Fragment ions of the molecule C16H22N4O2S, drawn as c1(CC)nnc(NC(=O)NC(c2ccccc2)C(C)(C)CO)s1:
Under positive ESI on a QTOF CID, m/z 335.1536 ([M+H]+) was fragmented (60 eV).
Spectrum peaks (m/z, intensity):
mz,intensity
75.0021,438
77.0395,60
79.0553,59
84.9863,50
88.0222,118
91.0553,372
100.9813,43
103.0552,76
105.0710,592
113.0178,267
130.0442,999
156.0236,202
Collision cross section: 183.4
